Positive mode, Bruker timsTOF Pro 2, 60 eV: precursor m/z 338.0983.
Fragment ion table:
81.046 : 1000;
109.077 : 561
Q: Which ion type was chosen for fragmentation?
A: [M+H]+
Q: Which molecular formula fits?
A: C14H20BrN5
Q: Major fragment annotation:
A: 109.077 C6H9N2+, 81.046 C4H5N2+
Q: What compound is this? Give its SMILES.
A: C1(n2cc(Br)cn2)CCN(Cc2cnn(CC)c2)CC1
